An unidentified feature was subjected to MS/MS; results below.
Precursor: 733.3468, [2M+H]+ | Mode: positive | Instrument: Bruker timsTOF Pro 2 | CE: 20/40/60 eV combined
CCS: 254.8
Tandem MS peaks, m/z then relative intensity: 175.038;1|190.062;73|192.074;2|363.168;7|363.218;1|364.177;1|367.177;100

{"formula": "C20H22N4O3", "smiles": "C1CCN(C(=O)c2cnc3c(cnn3C)c2OC)C1c1ccc(OC)cc1", "name": "1-{4-methoxy-1-methyl-1H-pyrazolo[3,4-b]pyridine-5-carbonyl}-2-(4-methoxyphenyl)pyrrolidine"}
